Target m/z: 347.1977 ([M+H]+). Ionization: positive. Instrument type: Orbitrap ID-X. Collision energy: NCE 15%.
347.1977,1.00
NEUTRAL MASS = 346.1906
FORMULA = C20H22N6
